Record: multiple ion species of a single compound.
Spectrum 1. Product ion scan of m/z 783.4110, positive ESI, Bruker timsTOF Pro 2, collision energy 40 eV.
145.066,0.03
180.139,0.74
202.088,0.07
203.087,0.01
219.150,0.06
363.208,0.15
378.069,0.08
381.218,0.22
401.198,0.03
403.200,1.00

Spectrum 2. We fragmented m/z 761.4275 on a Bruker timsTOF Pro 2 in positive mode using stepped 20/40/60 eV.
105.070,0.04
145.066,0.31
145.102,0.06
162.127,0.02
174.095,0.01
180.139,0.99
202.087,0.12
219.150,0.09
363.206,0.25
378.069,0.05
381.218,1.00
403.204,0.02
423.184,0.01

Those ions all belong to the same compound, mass 380.2109 from 783.4110 as [2M+Na]+; 380.2101 from 761.4275 as [2M+H]+.
1. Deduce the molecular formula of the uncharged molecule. C23H28N2O3
2. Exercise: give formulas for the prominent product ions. from the [2M+Na]+ precursor, 403.200 C23H28N2NaO3+, 219.150 C13H19N2O+, 202.088 C12H12NO2+, 180.139 C11H18NO+, 145.066 C10H9O+
3. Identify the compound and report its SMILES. Cc1ccc(CC(CO)CNC(=O)CNC(=O)c2ccc3c(c2)CCC3)cc1
